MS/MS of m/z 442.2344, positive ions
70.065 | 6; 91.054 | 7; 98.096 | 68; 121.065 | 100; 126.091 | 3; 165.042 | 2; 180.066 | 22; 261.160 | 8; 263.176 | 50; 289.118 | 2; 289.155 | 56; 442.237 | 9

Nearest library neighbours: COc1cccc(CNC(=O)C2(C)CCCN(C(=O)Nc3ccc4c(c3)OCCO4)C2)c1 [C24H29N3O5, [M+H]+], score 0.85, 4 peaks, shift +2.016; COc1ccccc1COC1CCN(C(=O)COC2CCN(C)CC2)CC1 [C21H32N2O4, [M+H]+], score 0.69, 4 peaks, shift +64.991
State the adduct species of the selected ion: [M+H]+
Which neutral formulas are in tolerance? C25H35N3S2 (-0.3 ppm), C24H31N3O5 (+1.7 ppm), C18H32N7O4P (+4.0 ppm), C25H32FN3OS (+4.8 ppm); 48 CHNOPSFCl formulas within 5 ppm
Which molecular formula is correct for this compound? C24H31N3O5
Name: N1-(3,5-DIMETHOXYPHENYL)-N3-[(3-METHOXYPHENYL)METHYL]-3-METHYLPIPERIDINE-1,3-DICARBOXAMIDE
Can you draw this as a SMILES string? COc1cccc(CNC(=O)C2(C)CCCN(C(=O)Nc3cc(OC)cc(OC)c3)C2)c1
Instrument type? Orbitrap ID-X
Collision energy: stepped or merged NCE 20/30/60
